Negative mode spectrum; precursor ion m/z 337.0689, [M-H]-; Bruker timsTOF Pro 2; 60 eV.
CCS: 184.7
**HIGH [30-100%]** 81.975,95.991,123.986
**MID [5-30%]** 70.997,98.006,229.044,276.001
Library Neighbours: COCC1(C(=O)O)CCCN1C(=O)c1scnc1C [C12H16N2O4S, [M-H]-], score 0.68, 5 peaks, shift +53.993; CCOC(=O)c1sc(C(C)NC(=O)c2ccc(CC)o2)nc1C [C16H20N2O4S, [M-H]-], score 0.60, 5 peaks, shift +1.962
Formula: C15H18N2O3S2
Precursor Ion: C15H17N2O3S2-
Fragments: 123.986 C5H2NOS-; 98.006 C4H4NS-; 95.991 C4H2NS-
Smiles: CCOC(=O)c1sc(C(C)NC(=O)c2cscc2C)nc1C
Name: ethyl 4-methyl-2-{1-[(4-methylthiophen-3-yl)formamido]ethyl}-1,3-thiazole-5-carboxylate
